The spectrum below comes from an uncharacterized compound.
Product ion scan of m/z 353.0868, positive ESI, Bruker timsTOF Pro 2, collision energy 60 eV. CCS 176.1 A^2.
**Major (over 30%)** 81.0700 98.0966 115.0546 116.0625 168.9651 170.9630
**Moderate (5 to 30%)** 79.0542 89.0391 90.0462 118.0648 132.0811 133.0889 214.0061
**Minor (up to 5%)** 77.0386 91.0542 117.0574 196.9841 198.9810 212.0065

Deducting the [M+H]+ adduct from the precursor gives 353.0868 - 1.0073 = 352.0795 Da.
Allowing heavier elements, C16H21BrN2O2 fits at +2.5 ppm (RDBE 7).
Diagnostic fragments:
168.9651 C7H6Br+, loss of C9H16N2O2
133.0889 C9H11N+, loss of C7H11BrNO2
132.0811 C9H10N+, loss of C7H12BrNO2
116.0625 C9H8+, loss of C7H14BrN2O2
115.0546 C9H7+, loss of C7H15BrN2O2
98.0966 C6H12N+, loss of C10H10BrNO2
81.0700 C6H9+, loss of C10H13BrN2O2
The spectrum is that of 3-[(1R,2S)-2-(4-bromophenyl)cyclopropyl]-1-[(1S,2S)-2-hydroxycyclohexyl]urea, C16H21BrN2O2, SMILES Brc1ccc(C2CC2NC(=O)NC2CCCCC2O)cc1.
Record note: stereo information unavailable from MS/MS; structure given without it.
